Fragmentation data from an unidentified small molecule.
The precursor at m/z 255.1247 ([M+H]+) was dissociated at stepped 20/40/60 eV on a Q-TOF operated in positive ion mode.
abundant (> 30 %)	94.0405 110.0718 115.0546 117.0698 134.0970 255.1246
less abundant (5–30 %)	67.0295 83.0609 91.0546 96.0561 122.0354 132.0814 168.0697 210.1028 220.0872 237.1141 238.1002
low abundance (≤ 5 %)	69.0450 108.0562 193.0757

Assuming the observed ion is [M+H]+, M is 255.1247 - 1.0073 = 254.1174 Da.
Searched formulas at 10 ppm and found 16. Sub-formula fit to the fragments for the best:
C6H16ClFN8 +1.5 ppm, 59%
C11H15FN4O2 -1.9 ppm, 95%
C14H14N4O +2.6 ppm, 98%
C12H19N2O2P -3.9 ppm, 57%
C7H11FN10 +8.7 ppm, 84%
Looks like C14H14N4O is the answer: fragments fit, +2.6 ppm, RDBE 10.
Which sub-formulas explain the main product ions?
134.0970 C9H12N+, loss of C5H3N3O
117.0698 C9H9+, loss of C5H6N4O
115.0546 C9H7+, loss of C5H8N4O
94.0405 C4H4N3+, loss of C10H11NO
91.0546 C7H7+, loss of C7H8N4O
Portions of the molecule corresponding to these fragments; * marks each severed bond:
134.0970 *NC1(c2ccccc2)CC1
117.0698 *C1(c2ccccc2)CC1
115.0546 *C1(c2ccccc2)CC1
94.0405 *c1nccnc1N
Identity: 3-amino-N-(1-phenylcyclopropyl)pyrazine-2-carboxamide, C14H14N4O, structure O=C(NC1(c2ccccc2)CC1)c1nccnc1N.
